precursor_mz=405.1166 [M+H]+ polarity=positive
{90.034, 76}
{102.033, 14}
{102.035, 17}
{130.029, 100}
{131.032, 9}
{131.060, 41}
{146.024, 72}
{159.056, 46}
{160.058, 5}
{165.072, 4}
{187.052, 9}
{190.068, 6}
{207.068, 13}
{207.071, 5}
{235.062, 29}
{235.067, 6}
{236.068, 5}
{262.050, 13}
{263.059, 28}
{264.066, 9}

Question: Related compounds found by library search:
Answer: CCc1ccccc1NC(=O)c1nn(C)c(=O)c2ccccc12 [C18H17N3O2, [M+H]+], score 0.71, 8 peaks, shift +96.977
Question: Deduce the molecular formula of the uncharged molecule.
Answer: C19H15F3N4O3
Question: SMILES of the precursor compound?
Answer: Cn1nc(C(=O)Nc2ccccc2C(=O)NCC(F)(F)F)c2ccccc2c1=O
Question: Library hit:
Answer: 3-methyl-4-oxo-N-{2-[(2,2,2-trifluoroethyl)carbamoyl]phenyl}-3,4-dihydrophthalazine-1-carboxamide
Question: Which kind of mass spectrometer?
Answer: Bruker timsTOF Pro 2
Question: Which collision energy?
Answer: 60 eV
Question: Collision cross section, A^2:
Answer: 191.8
